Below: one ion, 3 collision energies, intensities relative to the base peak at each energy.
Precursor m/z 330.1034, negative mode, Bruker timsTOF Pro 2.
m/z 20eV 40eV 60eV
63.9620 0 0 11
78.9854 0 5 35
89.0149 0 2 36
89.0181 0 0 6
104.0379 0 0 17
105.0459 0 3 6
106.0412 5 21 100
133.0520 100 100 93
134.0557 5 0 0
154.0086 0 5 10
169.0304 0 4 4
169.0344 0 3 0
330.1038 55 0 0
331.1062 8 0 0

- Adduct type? [M-H]-
- Identify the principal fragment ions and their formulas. 133.0520 C6H5N4-, 78.9854 CH3O2S-, 63.9620 O2S-
- Proposed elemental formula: C15H17N5O2S
- 2D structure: Cc1cc(CNc2ccc3nnc(C)n3n2)ccc1S(C)(=O)=O
